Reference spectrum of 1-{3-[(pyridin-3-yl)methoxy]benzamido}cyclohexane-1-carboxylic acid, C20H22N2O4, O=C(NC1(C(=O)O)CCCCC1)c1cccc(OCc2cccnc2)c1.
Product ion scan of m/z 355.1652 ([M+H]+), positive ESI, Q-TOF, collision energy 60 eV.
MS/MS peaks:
> 92.0502 [100] (C6H6N+)
> 98.0974 [8] (C6H12N+)
> 117.0581 [4] (C8H7N+)
> 120.0212 [4] (C7H4O2+)
> 127.0555 [3]
> 128.0632 [7]
> 129.0705 [9]
> 130.0655 [5]
> 154.0664 [22] (C11H8N+)
> 155.0737 [14] (C11H9N+)
> 156.0819 [32] (C11H10N+)
> 166.0662 [6] (C12H8N+)
> 167.0740 [6] (C12H9N+)
> 183.0688 [7] (C12H9NO+)
> 184.0765 [7] (C12H10NO+)
> 212.0717 [10] (C13H10NO2+)
CCS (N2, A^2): 178.7
